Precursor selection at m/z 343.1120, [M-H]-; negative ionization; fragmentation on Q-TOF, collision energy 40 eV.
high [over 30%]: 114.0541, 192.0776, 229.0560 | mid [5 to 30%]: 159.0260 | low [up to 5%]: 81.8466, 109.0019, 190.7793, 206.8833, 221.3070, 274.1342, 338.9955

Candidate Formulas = C18H20N2O3S (-0.5 ppm), C13H20F4N2O2S (+3.2 ppm), C10H21FN4O6S (+7.8 ppm), C20H18F2O3 (-9.1 ppm); 81 CHNOPSFCl formulas within 10 ppm
Formula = C18H20N2O3S
Precursor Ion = C18H19N2O3S-
Fragments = 229.0560 C13H11NOS-, 159.0260 C10H7S-, 114.0541 C5H8NO2-
Groups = carboxylic acid; amide; benzene ring; pyrrolidine; thiazole
Smiles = N1(C(=O)Cc2sc(C)nc2-c2ccc(C)cc2)CCCC1C(=O)O
Name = (2R)-1-{2-[2-methyl-4-(4-methylphenyl)-1,3-thiazol-5-yl]acetyl}pyrrolidine-2-carboxylic acid
